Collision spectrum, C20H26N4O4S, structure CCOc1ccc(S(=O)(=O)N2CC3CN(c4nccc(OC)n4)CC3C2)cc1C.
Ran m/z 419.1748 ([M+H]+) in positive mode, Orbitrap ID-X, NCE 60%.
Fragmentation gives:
# abundant (over 30%)
179.0925, 176.0817, 163.0863, 153.0903, 152.0814, 123.0436, 91.0538, 79.0538
